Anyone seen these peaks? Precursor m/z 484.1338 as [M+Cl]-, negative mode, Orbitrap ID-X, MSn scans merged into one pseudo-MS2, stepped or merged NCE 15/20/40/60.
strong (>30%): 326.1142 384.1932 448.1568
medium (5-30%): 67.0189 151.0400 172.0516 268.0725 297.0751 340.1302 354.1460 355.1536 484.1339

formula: C21H27N3O6S
neutral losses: ClH (hydrogen chloride) to 448.1568
smiles: CCOc1cc(C(=O)Nc2ccc3c(c2)N(C)S(=O)(=O)N3C)cc(OCC)c1OCC
